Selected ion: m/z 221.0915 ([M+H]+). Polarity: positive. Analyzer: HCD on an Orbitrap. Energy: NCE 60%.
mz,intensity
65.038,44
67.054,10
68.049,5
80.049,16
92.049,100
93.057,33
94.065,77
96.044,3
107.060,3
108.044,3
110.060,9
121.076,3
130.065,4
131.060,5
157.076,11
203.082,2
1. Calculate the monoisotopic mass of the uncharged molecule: 220.0848
2. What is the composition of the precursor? C11H13N2O3+
3. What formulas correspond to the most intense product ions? 157.076 C10H9N2+; 94.065 C6H8N+; 93.057 C6H7N+; 92.049 C6H6N+; 80.049 C5H6N+
4. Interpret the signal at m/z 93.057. C6H7N+
5. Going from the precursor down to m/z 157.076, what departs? CH4O3
6. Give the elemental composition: C11H12N2O3
7. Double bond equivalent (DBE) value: 7
8. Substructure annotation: carboxylic acid; lactam; pyridine
9. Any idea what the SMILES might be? O=C(O)C1CC(=O)N(Cc2cccnc2)C1
